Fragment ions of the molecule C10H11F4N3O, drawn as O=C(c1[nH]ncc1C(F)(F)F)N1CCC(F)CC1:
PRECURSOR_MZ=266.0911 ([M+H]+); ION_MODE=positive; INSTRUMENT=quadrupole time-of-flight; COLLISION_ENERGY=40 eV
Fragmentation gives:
mz,intensity,formula
82.066,2,C5H8N+
84.081,4,C5H10N+
87.005,10,
87.061,2,C5H8F+
102.072,7,C5H9FN+
104.088,2,C5H11FN+
115.995,2,
120.020,28,C5H2N3O+
125.015,3,C5H2FN2O+
130.067,5,C6H9FNO+
143.006,25,C5HF2N2O+
145.022,15,C5H3F2N2O+
152.026,2,C6H3FN3O+
163.012,100,C5H2F3N2O+
170.079,4,
172.033,31,C6H4F2N3O+
199.069,7,C9H9F2N2O+
226.080,9,C10H10F2N3O+
246.086,31,C10H11F3N3O+
